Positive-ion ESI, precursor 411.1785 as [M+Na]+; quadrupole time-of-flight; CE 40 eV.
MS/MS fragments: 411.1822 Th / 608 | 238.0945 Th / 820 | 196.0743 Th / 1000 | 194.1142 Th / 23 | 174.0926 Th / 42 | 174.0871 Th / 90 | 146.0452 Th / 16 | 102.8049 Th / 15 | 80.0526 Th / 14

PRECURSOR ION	C23H24N4NaO2+
FRAGMENTS	238.0945 C12H13N3NaO+, 196.0743 C11H11NNaO+, 174.0926 C11H12NO+
FORMULA	C23H24N4O2
RDBE	14
SMILES	Cc1ccc(-n2nc(C(=O)NC(C)c3ccc4c(c3)CCC(=O)N4)cc2C)cc1
